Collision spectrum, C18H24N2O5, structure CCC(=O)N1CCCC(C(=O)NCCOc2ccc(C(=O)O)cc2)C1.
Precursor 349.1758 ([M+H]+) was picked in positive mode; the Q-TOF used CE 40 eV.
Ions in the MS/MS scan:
major: 84.081; 112.076; 138.092; 211.145. moderate: 100.076; 121.029; 140.108; 155.119; 168.103; 275.141. minor: 182.081; 187.088; 193.133; 293.151.
